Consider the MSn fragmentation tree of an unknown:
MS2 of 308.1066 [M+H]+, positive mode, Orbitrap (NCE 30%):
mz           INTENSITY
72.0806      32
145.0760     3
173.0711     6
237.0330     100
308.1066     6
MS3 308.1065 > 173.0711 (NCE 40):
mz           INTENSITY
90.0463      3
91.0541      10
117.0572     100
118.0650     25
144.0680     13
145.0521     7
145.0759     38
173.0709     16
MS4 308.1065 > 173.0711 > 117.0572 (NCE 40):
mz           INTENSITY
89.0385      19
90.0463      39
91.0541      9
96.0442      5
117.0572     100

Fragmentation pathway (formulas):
C14H18N3O3S+ -(C4H9NO2S)-> C10H9N2O+ -(C2H2NO)-> C8H7N+
Q: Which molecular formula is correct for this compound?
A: C14H17N3O3S
Q: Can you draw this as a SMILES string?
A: O=S(=O)(NCc1ccc(-c2ccco2)nc1)N1CCCC1
